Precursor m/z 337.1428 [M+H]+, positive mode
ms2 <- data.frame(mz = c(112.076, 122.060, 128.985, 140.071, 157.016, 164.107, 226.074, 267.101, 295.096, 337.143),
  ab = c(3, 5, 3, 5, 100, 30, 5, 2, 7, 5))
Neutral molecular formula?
C16H21ClN4O2
What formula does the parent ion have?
C16H22ClN4O2+
Compound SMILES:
CCn1ncc(Cl)c1C(=O)N1CCCC1c1cc(C(C)C)no1
Name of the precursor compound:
5-[1-(4-CHLORO-1-ETHYL-1H-PYRAZOLE-5-CARBONYL)PYRROLIDIN-2-YL]-3-(PROPAN-2-YL)-1,2-OXAZOLE
MS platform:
Orbitrap ID-X
Energy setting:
30% (normalized)
